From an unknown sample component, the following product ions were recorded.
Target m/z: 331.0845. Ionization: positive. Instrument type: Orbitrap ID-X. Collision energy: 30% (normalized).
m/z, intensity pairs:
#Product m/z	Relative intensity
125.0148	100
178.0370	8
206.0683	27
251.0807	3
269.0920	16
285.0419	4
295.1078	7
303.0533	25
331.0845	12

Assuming [M+H]+, what neutral mass results? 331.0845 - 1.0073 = 330.0772 Da.
Mass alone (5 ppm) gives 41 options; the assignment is C17H15ClN2O3, error +0.3 ppm, RDBE 11.
Consistent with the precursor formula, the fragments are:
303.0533 C15H12ClN2O3+, loss of ethylene (C2H4)
269.0920 C15H13N2O3+, loss of C2H3Cl
206.0683 C10H10N2O3+, loss of C7H6Cl
178.0370 C8H6N2O3+, loss of C9H10Cl
125.0148 C7H6Cl+, loss of C10H10N2O3; chlorobenzyl
Give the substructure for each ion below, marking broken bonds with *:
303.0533 *OC(=O)c1cn2cccc(OCc3ccc(Cl)cc3)c2n1
269.0920 *OC(=O)c1cn2cccc(OCc3ccc(*)cc3)c2n1
206.0683 *Oc1cccn2cc(C(=O)OCC)nc12
178.0370 *OC(=O)c1cn2cccc(O*)c2n1
Formula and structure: C17H15ClN2O3; CCOC(=O)c1cn2cccc(OCc3ccc(Cl)cc3)c2n1
